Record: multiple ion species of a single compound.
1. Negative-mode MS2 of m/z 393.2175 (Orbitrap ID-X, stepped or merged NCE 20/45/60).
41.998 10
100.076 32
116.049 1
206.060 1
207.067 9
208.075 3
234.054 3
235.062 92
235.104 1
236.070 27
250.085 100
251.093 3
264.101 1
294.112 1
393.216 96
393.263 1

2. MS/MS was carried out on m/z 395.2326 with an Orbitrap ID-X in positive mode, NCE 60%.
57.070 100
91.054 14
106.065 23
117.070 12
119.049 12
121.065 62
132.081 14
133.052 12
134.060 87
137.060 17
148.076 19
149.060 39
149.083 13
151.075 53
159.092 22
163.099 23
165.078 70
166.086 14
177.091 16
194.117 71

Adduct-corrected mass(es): 394.2248 from 393.2175 as [M-H]-, 394.2253 from 395.2326 as [M+H]+.
{"formula": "C24H30N2O3", "fragments": "from the [M+H]+ precursor, 194.117 C11H16NO2+; 151.075 C9H11O2+; 149.060 C9H9O2+; 121.065 C8H9O+; 57.070 C4H9+", "smiles": "C(NC(=O)CC(C)C)C(c1ccc(OCC)c(OC)c1)c1c[nH]c2ccccc12"}
